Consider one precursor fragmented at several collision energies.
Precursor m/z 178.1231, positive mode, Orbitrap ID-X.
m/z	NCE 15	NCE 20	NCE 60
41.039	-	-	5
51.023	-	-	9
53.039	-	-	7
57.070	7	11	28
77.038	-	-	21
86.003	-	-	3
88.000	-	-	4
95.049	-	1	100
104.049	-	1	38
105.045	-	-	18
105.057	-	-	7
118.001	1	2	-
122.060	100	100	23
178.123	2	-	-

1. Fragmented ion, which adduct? [M+H]+
2. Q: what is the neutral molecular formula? C11H15NO
3. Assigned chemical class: Benzenoids / Benzene and substituted derivatives
4. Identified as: n-tert-butyl-alpha-phenylnitrone
5. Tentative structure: CC(C)(C)[N+]([O-])=Cc1ccccc1
